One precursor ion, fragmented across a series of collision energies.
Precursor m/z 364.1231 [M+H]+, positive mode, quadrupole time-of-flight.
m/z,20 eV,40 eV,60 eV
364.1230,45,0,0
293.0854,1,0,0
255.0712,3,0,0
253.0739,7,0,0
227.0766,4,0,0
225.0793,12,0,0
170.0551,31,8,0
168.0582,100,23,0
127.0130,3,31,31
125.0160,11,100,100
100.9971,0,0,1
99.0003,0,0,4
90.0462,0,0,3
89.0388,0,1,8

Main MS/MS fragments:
225.0793 C11H14ClN2O+
Neutral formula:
C18H19ClFN3O2
Which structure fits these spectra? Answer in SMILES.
CN(CC(=O)NCC(=O)Nc1ccc(F)cc1)Cc1ccccc1Cl
